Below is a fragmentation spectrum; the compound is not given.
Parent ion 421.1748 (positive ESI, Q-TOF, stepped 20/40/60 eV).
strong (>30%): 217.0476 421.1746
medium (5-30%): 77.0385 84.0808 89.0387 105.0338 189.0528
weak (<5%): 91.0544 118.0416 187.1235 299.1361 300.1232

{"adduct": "[M+H]+", "formula": "C22H23F3N2O3", "smiles": "O=C(NC1CCN(C(=O)c2ccc(COCC(F)(F)F)cc2)CC1)c1ccccc1"}
